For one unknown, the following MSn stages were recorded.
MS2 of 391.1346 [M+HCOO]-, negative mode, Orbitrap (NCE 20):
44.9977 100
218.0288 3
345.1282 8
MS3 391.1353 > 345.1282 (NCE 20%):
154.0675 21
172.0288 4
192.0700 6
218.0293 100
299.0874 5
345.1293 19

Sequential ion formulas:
C16H24FN2O6S- -(CH2O2)-> C15H22FN2O4S-
What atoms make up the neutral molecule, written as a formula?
C15H23FN2O4S
Any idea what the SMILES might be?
CCOC1CCCN(S(=O)(=O)c2cc(F)ccc2NCCO)C1
